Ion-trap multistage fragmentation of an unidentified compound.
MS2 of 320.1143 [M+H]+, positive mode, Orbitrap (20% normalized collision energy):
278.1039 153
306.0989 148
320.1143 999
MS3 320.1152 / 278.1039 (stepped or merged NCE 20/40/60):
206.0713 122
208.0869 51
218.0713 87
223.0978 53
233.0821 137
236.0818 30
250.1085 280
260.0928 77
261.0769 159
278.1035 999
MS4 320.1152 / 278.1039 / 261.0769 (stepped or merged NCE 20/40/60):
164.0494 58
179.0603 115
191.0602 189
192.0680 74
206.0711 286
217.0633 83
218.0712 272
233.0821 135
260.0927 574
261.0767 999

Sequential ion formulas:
C17H14N5O2+, minus C2H2O gives C15H12N5O+, minus H3N gives C15H9N4O+
Formula: C17H13N5O2
Smiles: COC(=O)c1cc2c([nH]c3ccccc32)c(-c2ccnc(N)n2)n1
